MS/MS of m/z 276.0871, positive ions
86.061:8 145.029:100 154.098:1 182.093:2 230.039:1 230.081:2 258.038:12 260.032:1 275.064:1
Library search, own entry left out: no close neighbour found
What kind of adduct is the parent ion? [M+H]+
Neutral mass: 275.0794
Formulas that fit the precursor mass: C14H13NO5 (+1.6 ppm), C15H9N5O (-3.2 ppm), C8H14N5O4P (+5.4 ppm); 27 CHNOPSFCl formulas within 10 ppm
Composition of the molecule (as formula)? C14H13NO5
Which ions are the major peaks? 145.029 C9H5O2+; 86.061 C4H8NO+
Total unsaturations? 9
Functional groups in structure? carboxylic acid, amide, benzene ring, morpholine, furan
Annotation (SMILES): O=C(O)C1COCCN1C(=O)c1coc2ccccc12
Substance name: 4-(1-benzofuran-3-carbonyl)morpholine-3-carboxylic acid
MS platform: Bruker timsTOF Pro 2
Which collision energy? 20 eV
Collision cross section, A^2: 158.3
